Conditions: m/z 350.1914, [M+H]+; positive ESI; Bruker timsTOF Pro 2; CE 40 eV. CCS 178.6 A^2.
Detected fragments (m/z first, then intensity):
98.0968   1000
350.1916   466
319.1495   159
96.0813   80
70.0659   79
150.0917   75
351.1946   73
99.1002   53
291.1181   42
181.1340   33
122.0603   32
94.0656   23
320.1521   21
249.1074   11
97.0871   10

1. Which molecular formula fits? C15H28FN3O3S
2. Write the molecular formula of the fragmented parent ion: C15H29FN3O3S+
3. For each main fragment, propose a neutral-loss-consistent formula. 319.1495 C14H24FN2O3S+; 291.1181 C12H20FN2O3S+; 181.1340 C10H17N2O+; 150.0917 C9H12NO+; 122.0603 C7H8NO+; 98.0968 C6H12N+; 96.0813 C6H10N+; 70.0659 C4H8N+
4. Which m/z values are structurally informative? 70.0659 = pyrrolinium (proline/pyrrolidine immonium)
5. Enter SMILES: CN1CCC(N2CC(NS(=O)(=O)CC(C)(C)CF)CC2=O)CC1
